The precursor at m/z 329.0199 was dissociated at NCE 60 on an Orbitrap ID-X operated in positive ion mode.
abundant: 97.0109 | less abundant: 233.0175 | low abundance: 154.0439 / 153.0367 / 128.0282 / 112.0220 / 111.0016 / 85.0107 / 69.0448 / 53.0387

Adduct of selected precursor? [M+H]+
Enter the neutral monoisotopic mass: 328.0122
Molecular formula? C11H12N4O2S3
Write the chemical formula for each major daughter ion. 97.0109 C5H5S+
Which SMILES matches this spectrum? Cc1nn2c(S(=O)(=O)NCc3cccs3)c(C)nc2s1
Annotated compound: 2,6-DIMETHYL-N-[(THIOPHEN-2-YL)METHYL]IMIDAZO[2,1-B][1,3,4]THIADIAZOLE-5-SULFONAMIDE
